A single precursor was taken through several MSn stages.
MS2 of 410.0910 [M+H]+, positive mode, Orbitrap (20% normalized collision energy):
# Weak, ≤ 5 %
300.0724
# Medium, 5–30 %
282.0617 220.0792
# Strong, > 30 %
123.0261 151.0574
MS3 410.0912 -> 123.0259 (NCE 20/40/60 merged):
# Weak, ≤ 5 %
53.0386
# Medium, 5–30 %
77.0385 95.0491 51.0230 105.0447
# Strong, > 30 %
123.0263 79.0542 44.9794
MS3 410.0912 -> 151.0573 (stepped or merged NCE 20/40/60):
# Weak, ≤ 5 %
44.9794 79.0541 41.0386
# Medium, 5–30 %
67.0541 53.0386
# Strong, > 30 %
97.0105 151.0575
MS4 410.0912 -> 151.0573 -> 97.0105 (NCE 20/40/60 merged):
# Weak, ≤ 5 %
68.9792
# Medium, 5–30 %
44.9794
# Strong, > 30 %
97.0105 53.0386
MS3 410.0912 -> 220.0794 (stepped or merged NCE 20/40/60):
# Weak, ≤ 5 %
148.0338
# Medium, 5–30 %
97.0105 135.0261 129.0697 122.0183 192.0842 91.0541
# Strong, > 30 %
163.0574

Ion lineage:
C19H24NO3S3+ -(C12H17NO3S2)-> C7H7S+
C19H24NO3S3+ -(C10H13NO3S2)-> C9H11S+ -(C4H6)-> C5H5S+
C19H24NO3S3+ -(C7H10O2S2)-> C12H14NOS+
- Which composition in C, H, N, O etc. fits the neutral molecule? C19H23NO3S3
- Tentative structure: O=C(N1CCC(c2cccs2)S(=O)(=O)CC1)C1(c2cccs2)CCCC1
